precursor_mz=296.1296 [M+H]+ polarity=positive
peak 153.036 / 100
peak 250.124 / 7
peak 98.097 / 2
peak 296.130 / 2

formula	C15H18FNO4
smiles	COc1ccc(C(=O)N2CCCC(C)C2C(=O)O)c(F)c1
name	1-(2-fluoro-4-methoxybenzoyl)-3-methylpiperidine-2-carboxylic acid
instrument	Bruker timsTOF Pro 2
collision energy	20 eV
ccs	163.3
